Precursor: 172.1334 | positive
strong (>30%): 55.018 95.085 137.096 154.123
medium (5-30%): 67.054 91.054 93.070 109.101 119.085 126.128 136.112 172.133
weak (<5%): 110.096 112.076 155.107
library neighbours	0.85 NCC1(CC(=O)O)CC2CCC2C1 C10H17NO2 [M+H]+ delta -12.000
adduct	[M+H]+
formula	C9H17NO2
fragments	154.123 C9H16NO+, 137.096 C9H13O+, 119.085 C9H11+, 95.085 C7H11+, 55.018 C3H3O+
smiles	NCC1(CC(=O)O)CCCCC1
name	gabapentin
instrument	Orbitrap ID-X
collision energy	NCE 30%
